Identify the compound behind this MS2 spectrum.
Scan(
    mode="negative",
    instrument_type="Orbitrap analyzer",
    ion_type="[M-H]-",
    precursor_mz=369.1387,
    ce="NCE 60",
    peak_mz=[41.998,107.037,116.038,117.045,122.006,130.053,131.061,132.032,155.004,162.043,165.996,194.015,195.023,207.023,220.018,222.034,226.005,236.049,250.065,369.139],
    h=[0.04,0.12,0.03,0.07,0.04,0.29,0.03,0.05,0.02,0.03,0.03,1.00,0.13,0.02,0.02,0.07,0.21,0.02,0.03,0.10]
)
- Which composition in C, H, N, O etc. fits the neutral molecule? C19H22N4O2S
- SMILES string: Cc1ccccc1N1CCN(CC2=NS(=O)(=O)c3ccccc3N2)CC1
- Name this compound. 3-{[4-(2-methylphenyl)piperazin-1-yl]methyl}-2H-1lambda6,2,4-benzothiadiazine-1,1-dione
